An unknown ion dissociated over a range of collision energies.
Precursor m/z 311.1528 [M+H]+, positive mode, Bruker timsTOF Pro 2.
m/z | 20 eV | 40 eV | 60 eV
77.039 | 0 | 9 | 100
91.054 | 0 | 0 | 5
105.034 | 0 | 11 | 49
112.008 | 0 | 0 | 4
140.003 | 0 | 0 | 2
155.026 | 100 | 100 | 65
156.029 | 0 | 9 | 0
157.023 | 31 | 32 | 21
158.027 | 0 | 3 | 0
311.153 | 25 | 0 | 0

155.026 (C8H8ClO+) dominates at low energy and 77.039 (C6H5+) at high energy.
- Note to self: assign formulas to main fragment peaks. 155.026 C8H8ClO+, 105.034 C7H5O+, 77.039 C6H5+
- Anyone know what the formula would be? C16H23ClN2O2
- In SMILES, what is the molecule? COc1ccc(CN2CCCC(CNC(C)=O)C2)cc1Cl
- Compound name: N-({1-[(3-chloro-4-methoxyphenyl)methyl]piperidin-3-yl}methyl)acetamide
